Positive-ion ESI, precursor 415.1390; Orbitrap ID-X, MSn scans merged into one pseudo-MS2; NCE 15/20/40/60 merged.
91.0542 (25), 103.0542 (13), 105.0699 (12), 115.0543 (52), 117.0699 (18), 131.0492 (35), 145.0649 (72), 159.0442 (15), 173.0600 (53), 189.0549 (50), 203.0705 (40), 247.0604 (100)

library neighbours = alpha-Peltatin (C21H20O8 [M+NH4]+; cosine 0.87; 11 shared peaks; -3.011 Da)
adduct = [M+H]+
neutral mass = 414.1315
formula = C22H22O8
fragments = 247.0604 C13H11O5+, 203.0705 C12H11O3+, 189.0549 C11H9O3+, 173.0600 C11H9O2+, 145.0649 C10H9O+, 131.0492 C9H7O+, 115.0543 C9H7+, 91.0542 C7H7+
diagnostic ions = 91.0542 = benzyl/tropylium
class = Lignans, neolignans and related compounds / Lignan lactones
smiles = COc1cc(C2c3cc4c(c(O)c3CC3COC(=O)C32)OCO4)cc(OC)c1OC
name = beta-Peltatin
reported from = Podophyllum peltatum, Sinopodophyllum hexandrum, Linum flavum and others
